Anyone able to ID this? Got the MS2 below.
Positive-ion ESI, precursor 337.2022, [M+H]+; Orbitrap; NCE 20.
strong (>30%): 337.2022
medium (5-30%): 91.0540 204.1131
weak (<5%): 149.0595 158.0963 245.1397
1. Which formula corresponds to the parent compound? C20H24N4O
2. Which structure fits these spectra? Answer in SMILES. CC1CC(=O)c2cnc(N3CCN(Cc4ccccc4)CC3)nc2C1
